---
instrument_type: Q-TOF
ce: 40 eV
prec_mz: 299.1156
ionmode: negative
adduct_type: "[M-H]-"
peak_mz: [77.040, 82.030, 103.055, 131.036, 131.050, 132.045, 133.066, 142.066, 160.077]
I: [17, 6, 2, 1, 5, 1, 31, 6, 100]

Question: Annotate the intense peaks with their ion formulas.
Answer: 160.077 C10H10NO-, 142.066 C10H8N-, 82.030 C4H4NO-, 77.040 C6H5-
Question: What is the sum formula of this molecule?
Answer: C15H16N4O3
Question: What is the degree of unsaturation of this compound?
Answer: 10
Question: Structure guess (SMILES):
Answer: Cn1cc(CN(C(=O)c2ccc(C(=O)O)cc2)C2CC2)nn1
